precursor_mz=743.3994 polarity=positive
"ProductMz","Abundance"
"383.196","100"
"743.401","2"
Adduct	[2M+Na]+
Formula	C20H28N2O4
Instrument	Bruker timsTOF Pro 2
Collision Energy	20/40/60 eV combined
Ccs	270.5
